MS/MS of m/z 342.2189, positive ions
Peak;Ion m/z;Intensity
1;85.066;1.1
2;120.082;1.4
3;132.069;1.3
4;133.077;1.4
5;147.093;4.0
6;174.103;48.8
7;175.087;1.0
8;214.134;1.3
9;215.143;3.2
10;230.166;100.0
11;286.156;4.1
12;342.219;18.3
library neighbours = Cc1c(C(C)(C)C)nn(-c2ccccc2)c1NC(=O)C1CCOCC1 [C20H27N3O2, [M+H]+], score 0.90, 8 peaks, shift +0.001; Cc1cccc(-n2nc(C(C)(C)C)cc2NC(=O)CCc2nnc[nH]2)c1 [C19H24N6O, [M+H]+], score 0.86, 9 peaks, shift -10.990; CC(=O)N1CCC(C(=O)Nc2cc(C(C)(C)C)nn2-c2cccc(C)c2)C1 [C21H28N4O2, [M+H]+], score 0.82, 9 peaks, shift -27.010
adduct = [M+H]+
neutral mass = 341.2103
formula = C20H27N3O2
fragments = 286.156 C16H20N3O2+; 230.166 C14H20N3+; 174.103 C10H12N3+
neutral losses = C4H8 (butene) to 286.156
smiles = Cc1cccc(-n2nc(C(C)(C)C)cc2NC(=O)C2CCOCC2)c1
name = N-[3-tert-butyl-1-(3-methylphenyl)-1H-pyrazol-5-yl]oxane-4-carboxamide
instrument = Bruker timsTOF Pro 2
collision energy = 40 eV
